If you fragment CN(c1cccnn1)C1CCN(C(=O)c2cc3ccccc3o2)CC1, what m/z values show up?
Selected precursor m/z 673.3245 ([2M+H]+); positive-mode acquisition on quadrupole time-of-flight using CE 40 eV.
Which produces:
large (30-100%): [337.1660 [C19H21N4O2+]]
medium (5-30%): [228.1022 [C14H14NO2+]]
small (0-5%): [145.0299 [C9H5O2+], 219.1242 [C11H15N4O+]]
